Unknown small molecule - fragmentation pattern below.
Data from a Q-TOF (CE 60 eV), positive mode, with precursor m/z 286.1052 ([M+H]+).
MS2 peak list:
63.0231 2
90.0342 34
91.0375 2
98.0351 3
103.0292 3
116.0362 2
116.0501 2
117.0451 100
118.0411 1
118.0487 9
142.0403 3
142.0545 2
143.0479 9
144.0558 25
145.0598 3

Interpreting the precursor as [M+H]+ gives M = 286.1052 - 1.0073, i.e. 285.0979 Da.
At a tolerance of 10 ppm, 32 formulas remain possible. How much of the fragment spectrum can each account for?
C12H11N7O2 +1.8 ppm, 100%
C9H12FN7O3 -2.3 ppm, 98%
C10H16N5O3P -4.0 ppm, 98%
C11H16ClN5O2 -4.7 ppm, 82%
C11H15N3O6 +6.4 ppm, 75%
C12H11N7O2 is favoured by the fragmentation data (+1.8 ppm; RDBE 11).
The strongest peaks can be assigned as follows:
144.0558 C8H6N3+, loss of C4H6N4O2
142.0403 C8H4N3+, loss of C4H8N4O2
117.0451 C7H5N2+, loss of C5H7N5O2
90.0342 C6H4N+, loss of C6H8N6O2
Here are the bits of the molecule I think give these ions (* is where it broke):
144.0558 *c1cccc(-n2cccn2)n1
142.0403 *c1cccc(-n2cccn2)n1
Output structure O=C(NCc1n[nH]c(=O)[nH]1)c1cccc(-n2cccn2)n1, formula C12H11N7O2.
